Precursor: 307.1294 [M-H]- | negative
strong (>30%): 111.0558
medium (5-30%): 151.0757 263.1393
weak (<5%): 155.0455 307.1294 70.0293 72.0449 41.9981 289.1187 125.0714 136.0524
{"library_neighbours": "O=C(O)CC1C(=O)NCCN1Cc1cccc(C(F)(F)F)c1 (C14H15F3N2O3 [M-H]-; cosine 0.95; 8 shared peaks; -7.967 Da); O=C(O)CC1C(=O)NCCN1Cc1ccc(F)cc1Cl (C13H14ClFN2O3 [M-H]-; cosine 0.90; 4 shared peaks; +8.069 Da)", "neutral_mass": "308.1372", "formula": "C15H20N2O5", "groups": "carboxylic acid; lactam; methoxy; tertiary amine; benzene ring; piperazine", "smiles": "C1(CC(=O)O)C(=O)NCCN1Cc1cc(OC)cc(OC)c1", "instrument": "Orbitrap ID-X", "collision_energy": "NCE 30"}
